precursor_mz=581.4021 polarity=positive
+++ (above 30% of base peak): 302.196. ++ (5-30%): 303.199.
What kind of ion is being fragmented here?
[2M+Na]+
Which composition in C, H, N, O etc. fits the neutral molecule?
C14H25N5O
Main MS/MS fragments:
302.196 C14H25N5NaO+
Which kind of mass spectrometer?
Bruker timsTOF Pro 2
Collision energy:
40 eV
CCS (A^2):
267.6
